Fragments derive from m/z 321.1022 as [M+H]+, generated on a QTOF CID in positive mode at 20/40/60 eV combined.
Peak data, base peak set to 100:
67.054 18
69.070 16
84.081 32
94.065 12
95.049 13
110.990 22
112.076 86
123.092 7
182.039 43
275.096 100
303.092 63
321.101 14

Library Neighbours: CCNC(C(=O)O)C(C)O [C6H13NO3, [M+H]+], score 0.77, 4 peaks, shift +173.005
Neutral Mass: 320.0943
Formula: C14H16N4O3S
Precursor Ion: C14H17N4O3S+
Fragments: 303.092 C14H15N4O2S+, 275.096 C13H15N4OS+, 182.039 C7H8N3OS+, 112.076 C6H10NO+, 95.049 C6H7O+, 84.081 C5H10N+, 69.070 C5H9+, 67.054 C5H7+
Name: 7-oxo-N-{[5-(thiophen-2-yl)-1,2,4-oxadiazol-3-yl]methyl}azepane-2-carboxamide
Smiles: O=C1CCCCC(C(=O)NCc2noc(-c3cccs3)n2)N1
